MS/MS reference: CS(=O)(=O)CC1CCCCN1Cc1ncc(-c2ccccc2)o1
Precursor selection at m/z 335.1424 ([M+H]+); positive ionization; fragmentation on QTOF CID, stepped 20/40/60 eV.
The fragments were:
77.0398, 6; 96.0818, 6; 103.0550, 76; 105.0346, 8; 110.0976, 6; 158.0609, 100; 190.0906, 46; 335.1427, 32.
